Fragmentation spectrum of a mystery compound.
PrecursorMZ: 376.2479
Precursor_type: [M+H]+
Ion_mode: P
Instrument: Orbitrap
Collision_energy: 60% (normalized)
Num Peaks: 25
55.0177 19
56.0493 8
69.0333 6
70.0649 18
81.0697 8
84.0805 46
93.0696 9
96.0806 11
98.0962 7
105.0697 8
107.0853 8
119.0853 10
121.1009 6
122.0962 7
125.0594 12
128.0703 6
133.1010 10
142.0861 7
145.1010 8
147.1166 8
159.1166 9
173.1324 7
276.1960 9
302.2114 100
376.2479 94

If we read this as [M+H]+, the neutral should be 376.2479 - 1.0073 = 375.2406 Da.
The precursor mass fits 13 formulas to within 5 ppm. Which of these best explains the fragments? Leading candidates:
C22H33NO4 -0.9 ppm, 100%
C16H34N5O3P +1.9 ppm, 93%
C15H33N7O2S -2.7 ppm, 93%
Formula C22H33NO4 matches the most product ion signal (-0.9 ppm, 7 rings plus double bonds).
Going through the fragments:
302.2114 C19H28NO2+, loss of C3H6O2 (methyl acetate or propionic acid)
125.0594 C7H9O2+, loss of C15H25NO2
119.0853 C9H11+, loss of C13H23NO4
96.0806 C6H10N+, loss of C16H24O4
84.0805 C5H10N+, loss of C17H24O4
70.0649 C4H8N+, loss of C18H26O4; pyrrolinium (proline/pyrrolidine immonium)
55.0177 C3H3O+, loss of C19H31NO3
So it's CCC1C2CCCCN3C(C4CC(C)C(=O)O4)CC(C4C(C)C(=O)OC14)C23, which fits C22H33NO4.
Assign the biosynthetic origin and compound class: Alkaloids / Ornithine alkaloids
Top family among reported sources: Stemonaceae
